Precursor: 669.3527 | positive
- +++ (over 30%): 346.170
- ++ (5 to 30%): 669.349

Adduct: [2M+Na]+
Neutral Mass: 323.1809
Formula: C17H23F2N3O
Instrument: Bruker timsTOF Pro 2
Collision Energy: 20 eV
Ccs: 274.9
